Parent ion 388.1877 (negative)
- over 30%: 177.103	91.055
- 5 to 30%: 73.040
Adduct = [M+HCOO]-
Formula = C19H25N3O3
Smiles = Cc1cc(C(C)NC(=O)NCC(=O)NCCc2ccccc2)c(C)o1
Name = 2-({[1-(2,5-dimethylfuran-3-yl)ethyl]carbamoyl}amino)-N-(2-phenylethyl)acetamide
Instrument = Bruker timsTOF Pro 2
Collision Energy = 40 eV
Ccs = 196.5
